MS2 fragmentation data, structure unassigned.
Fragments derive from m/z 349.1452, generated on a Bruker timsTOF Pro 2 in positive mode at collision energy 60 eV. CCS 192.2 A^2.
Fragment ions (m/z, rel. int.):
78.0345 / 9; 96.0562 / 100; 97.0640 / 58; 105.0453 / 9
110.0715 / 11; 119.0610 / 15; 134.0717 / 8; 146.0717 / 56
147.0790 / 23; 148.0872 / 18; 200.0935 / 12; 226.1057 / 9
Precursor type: [M+H]+
Neutral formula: C15H20N6O2S
Assigned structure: CCCCc1cc(NS(=O)(=O)c2cnc3c(c2)c(C)nn3C)[nH]n1
